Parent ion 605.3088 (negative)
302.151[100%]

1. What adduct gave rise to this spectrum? [2M-H]-
2. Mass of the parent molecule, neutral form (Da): 303.1583
3. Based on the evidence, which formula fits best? C16H21N3O3
4. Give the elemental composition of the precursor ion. C32H41N6O6-
5. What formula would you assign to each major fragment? 302.151 C16H20N3O3-
6. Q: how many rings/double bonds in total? 8
7. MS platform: Bruker timsTOF Pro 2
8. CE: 40 eV
9. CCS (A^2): 232.8
